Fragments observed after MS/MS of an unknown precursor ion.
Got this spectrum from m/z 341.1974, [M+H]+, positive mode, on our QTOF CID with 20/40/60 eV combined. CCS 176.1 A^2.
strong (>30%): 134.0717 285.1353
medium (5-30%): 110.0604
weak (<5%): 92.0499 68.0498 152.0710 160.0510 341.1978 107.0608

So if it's [M+H]+, the molecule itself is 341.1974 - 1.0073 = 340.1901 Da.
36 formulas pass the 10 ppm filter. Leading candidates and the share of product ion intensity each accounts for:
C19H24N4O2 +0.6 ppm, 100%
C12H24N10S -1.4 ppm, 100%
C14H25ClN8 +3.1 ppm, 100%
Both C19H24N4O2 and C12H24N10S annotate the same product ions, yet the formula is C19H24N4O2 (+0.6 ppm, RDBE 10).
Interpretation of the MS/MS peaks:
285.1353 C15H17N4O2+, loss of butene (C4H8)
134.0717 C7H8N3+, loss of C12H17NO2
110.0604 C6H8NO+, loss of C13H17N3O
92.0499 C6H6N+, loss of C13H19N3O2
Fragment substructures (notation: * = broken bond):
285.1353 *n1c(NC(=O)CCc2c(C)noc2C)nc2ccccc21
134.0717 *Nc1nc2ccccc2n1*
110.0604 *Cc1c(C)noc1C
Conclusion: N-(1-tert-butyl-1H-1,3-benzodiazol-2-yl)-3-(3,5-dimethyl-1,2-oxazol-4-yl)propanamide, C19H24N4O2, Cc1noc(C)c1CCC(=O)Nc1nc2ccccc2n1C(C)(C)C.
